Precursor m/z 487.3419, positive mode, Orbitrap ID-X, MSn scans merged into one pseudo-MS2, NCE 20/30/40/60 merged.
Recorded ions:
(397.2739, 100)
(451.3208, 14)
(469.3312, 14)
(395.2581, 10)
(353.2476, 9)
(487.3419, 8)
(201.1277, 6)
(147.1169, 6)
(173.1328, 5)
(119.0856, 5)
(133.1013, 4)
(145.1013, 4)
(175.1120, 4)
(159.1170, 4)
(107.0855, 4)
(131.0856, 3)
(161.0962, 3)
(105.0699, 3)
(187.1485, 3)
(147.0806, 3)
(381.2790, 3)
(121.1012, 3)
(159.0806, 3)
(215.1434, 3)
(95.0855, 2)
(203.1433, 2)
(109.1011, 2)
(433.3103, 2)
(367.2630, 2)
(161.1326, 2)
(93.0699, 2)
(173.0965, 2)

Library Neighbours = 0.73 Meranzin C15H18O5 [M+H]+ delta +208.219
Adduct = [M+H]+
Neutral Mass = 486.3345
Candidate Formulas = C30H46O5 (+0.2 ppm), C25H47ClF4N2 (-3.6 ppm), C20H48Cl2N8O (+3.7 ppm), C18H41F3N10O2 (-4.1 ppm), C28H43FN4O2 (-4.9 ppm); 33 CHNOPSFCl formulas within 5 ppm
Formula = C30H46O5
Fragments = 469.3312 C30H45O4+, 451.3208 C30H43O3+, 397.2739 C26H37O3+
Class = Prenol lipids / Triterpenoids
Smiles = CC12CC(=O)C(C(C)CC(O)C(O)C(C)(C)O)=C1C=CC1C3(C)CCC(=O)C(C)(C)C3CCC12C
Name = 11-Anhydro-16-oxoalisol A
